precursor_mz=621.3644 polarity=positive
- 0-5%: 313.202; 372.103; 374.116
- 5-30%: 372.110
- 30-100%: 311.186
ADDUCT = [2M+H]+
NEUTRAL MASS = 310.1794
FORMULA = C18H22N4O
PRECURSOR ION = C36H45N8O2+
INSTRUMENT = Bruker timsTOF Pro 2
COLLISION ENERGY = 20 eV
CCS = 270.2
